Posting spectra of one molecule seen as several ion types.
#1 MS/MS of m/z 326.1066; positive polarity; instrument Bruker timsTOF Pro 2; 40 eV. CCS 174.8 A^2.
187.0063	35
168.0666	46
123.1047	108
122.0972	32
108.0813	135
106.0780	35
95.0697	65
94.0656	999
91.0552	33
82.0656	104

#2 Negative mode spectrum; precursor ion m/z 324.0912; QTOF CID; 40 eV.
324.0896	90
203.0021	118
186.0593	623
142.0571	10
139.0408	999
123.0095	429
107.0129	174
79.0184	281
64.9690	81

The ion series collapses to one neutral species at 325.0993 from 326.1066 as [M+H]+; 325.0985 from 324.0912 as [M-H]-.
{"formula": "C15H19NO5S", "fragments": "from the [M+H]+ precursor, 187.0063 C7H7O4S+; 123.1047 C8H13N+; 108.0813 C7H10N+; 106.0780 C8H10+; 94.0656 C6H8N+", "smiles": "COC(=O)c1cc(S(=O)(=O)NC2C3C4CCC(C4)C23)c(C)o1"}
